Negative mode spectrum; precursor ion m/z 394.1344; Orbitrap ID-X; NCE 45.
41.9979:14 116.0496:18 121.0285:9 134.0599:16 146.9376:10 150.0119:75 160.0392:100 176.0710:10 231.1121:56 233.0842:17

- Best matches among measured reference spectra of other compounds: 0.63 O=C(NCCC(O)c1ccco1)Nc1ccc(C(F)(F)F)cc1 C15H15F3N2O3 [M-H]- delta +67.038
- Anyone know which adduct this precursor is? [M-H]-
- Calc. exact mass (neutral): 395.1416
- Molecular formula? C20H21N5O2S
- formula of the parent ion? C20H20N5O2S-
- Compound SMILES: O=C(CNC(=O)c1ccccc1)NC1CCN(c2nc3cccnc3s2)CC1
